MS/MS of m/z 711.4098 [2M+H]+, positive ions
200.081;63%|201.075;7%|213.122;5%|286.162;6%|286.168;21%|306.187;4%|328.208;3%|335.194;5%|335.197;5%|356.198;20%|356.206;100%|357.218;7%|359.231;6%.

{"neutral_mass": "355.2008", "formula": "C19H25N5O2", "rdbe": "10", "smiles": "CCc1nc(-c2ccc(C(=O)N3CCN(C(=O)C(C)C)CC3)cc2)n[nH]1", "instrument": "Bruker timsTOF Pro 2", "collision_energy": "40 eV", "ccs": "257.4"}
